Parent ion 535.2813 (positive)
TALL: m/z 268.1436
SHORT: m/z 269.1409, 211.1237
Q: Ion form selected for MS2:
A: [2M+H]+
Q: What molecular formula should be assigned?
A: C16H17N3O
Q: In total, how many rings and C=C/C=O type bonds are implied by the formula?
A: 10
Q: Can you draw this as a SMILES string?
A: CCn1c2ccccc2c2cc(NC(=O)CN)ccc21
Q: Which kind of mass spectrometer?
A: Bruker timsTOF Pro 2
Q: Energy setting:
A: 20 eV
Q: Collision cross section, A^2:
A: 229.9
